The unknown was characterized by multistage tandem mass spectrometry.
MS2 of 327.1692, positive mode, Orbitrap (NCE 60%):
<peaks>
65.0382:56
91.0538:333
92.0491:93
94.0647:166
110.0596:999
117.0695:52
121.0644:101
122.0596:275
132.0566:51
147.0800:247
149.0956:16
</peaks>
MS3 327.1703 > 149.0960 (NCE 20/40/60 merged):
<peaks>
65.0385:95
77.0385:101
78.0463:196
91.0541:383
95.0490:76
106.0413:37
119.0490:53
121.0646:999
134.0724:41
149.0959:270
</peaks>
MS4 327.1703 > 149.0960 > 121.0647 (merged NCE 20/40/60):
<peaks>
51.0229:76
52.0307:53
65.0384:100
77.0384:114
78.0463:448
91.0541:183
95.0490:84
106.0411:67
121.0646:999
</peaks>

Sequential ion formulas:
C19H23N2O3+ -(C9H10N2O2)-> C10H13O+ -(C2H4)-> C8H9O+
ADDUCT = [M+H]+
FORMULA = C19H22N2O3
NAME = 1-(4-METHOXYPHENYL)-N-[(2-METHOXYPYRIDIN-3-YL)METHYL]-N-METHYLCYCLOPROPANE-1-CARBOXAMIDE
SMILES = COc1ccc(C2(C(=O)N(C)Cc3cccnc3OC)CC2)cc1
